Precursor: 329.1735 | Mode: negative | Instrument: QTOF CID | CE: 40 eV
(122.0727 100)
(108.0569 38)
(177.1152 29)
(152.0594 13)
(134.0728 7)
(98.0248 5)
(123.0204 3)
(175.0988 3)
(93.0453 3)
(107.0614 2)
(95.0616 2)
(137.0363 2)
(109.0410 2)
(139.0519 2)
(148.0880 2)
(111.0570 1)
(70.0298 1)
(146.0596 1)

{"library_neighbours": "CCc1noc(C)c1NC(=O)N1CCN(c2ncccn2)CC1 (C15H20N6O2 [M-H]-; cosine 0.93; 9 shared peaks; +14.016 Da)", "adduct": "[M-H]-", "formula": "C16H22N6O2", "fragments": "177.1152 C9H13N4-, 134.0728 C7H8N3-, 123.0204 C5H3N2O2-, 122.0727 C6H8N3-, 108.0569 C5H6N3-", "smiles": "CCc1noc(C)c1NC(=O)N1CCN(c2ccnc(C)n2)CC1"}
